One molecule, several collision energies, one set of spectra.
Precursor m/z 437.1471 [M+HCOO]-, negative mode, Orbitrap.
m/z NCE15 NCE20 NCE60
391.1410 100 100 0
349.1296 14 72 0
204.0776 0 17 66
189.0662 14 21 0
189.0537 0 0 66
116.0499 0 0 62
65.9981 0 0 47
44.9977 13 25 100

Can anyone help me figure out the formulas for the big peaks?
391.1410 C21H19N4O4-; 349.1296 C19H17N4O3-; 204.0776 C10H10N3O2-; 189.0537 C9H7N3O2-; 116.0499 C8H6N-; 65.9981 C3NO-
Formula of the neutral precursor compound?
C21H20N4O4
Annotation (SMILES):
COc1ccccc1NC(=O)Cc1noc(C2Cc3ccccc3N2C(C)=O)n1
